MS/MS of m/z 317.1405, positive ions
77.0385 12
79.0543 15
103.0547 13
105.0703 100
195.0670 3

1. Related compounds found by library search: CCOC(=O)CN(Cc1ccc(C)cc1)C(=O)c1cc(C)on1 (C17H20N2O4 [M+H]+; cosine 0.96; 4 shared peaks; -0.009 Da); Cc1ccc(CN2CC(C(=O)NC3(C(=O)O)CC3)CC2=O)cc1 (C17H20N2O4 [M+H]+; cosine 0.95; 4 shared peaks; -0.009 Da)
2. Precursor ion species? [M+H]+
3. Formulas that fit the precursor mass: C8H21FN6O4S (+1.0 ppm), C19H16N4O (+2.6 ppm), C14H22FN2O3P (-6.3 ppm), C9H22FN4O5P (+6.4 ppm); 46 CHNOPSFCl formulas within 10 ppm
4. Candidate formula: C19H16N4O
5. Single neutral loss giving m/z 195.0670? C8H10O
6. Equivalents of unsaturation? 14
7. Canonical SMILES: c1(C(=O)Nc2ccnn2CCc2ccccc2)ccc(C#N)cc1
8. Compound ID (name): 4-cyano-N-[1-(2-phenylethyl)-1H-pyrazol-5-yl]benzamide
9. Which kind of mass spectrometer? Bruker timsTOF Pro 2
10. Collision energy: 40 eV
11. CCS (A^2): 179.8
